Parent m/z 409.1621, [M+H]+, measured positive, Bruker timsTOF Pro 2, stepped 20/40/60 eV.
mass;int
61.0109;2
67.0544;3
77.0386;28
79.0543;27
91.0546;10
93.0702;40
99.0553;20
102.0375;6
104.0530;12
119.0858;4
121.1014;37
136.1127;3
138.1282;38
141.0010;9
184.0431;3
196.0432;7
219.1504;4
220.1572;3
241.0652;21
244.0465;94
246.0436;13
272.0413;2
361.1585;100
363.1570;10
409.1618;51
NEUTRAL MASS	408.1541
PRECURSOR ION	C20H29N2O3S2+
FRAGMENTS	361.1585 C19H25N2O3S+, 244.0465 C10H14NO2S2+, 93.0702 C7H9+
NEUTRAL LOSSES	CH4S (methanethiol) to 361.1585
DIAGNOSTIC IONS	77.0386 = phenyl
FORMULA	C20H28N2O3S2
RDBE	8
GROUPS	amide, sulfonamide, thioether, benzene ring
SMILES	CSCCC(NS(=O)(=O)c1ccccc1)C(=O)NCC1CC2CC1C1CC21
